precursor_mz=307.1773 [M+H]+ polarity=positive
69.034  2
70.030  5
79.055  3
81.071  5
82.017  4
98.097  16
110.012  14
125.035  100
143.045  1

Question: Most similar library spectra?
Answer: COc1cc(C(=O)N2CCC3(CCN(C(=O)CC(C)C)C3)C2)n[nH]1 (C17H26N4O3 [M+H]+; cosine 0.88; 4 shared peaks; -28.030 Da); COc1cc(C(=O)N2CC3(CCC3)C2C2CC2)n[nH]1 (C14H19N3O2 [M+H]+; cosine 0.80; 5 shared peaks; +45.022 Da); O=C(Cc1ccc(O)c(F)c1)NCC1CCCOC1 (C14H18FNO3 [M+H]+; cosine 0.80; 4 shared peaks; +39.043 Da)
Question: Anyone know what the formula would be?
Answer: C15H22N4O3
Question: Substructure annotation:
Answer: amide, methoxy, pyrazole
Question: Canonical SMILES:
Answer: COc1cc(C(=O)N2CCCCC(NC(=O)C3CC3)C2)n[nH]1
Question: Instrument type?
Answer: Bruker timsTOF Pro 2
Question: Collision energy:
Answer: 60 eV
Question: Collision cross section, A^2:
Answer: 172.6
